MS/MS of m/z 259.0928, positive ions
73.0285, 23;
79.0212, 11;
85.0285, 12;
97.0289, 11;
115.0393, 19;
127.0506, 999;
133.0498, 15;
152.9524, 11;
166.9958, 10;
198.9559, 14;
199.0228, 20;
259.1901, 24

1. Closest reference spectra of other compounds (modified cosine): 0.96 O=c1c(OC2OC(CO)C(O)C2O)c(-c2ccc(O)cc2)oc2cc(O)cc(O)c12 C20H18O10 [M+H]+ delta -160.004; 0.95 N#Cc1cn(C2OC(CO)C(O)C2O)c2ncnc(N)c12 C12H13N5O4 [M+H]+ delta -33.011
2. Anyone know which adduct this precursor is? [M+H]+
3. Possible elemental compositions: C10H14N2O6 (+1.3 ppm), C8H16F2N2O3S (+2.1 ppm), C11H12F6 (+4.7 ppm); 15 CHNOPSFCl formulas within 5 ppm
4. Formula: C10H14N2O6
5. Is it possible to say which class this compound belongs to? Pyrimidine nucleosides
6. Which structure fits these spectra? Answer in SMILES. Cc1cn(C2OC(CO)C(O)C2O)c(=O)[nH]c1=O
7. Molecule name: 5-Methyluridine
8. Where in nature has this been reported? Ctenodiscus crispatus
9. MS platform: Orbitrap ID-X
10. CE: NCE 20
